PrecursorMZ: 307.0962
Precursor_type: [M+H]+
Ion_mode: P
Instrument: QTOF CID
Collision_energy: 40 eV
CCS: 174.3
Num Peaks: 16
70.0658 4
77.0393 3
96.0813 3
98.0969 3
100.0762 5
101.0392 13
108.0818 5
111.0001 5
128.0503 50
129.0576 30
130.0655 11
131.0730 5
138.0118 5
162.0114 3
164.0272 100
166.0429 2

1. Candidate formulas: C14H15ClN4O2 (+1.9 ppm), C9H15FN6O3S (-6.9 ppm), C7H20ClFN6S2 (+8.4 ppm); 66 CHNOPSFCl formulas within 10 ppm
2. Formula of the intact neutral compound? C14H15ClN4O2
3. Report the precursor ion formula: C14H16ClN4O2+
4. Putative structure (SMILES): C(=O)(O)C1CCCN1Cc1cn(-c2ccc(Cl)cc2)nn1
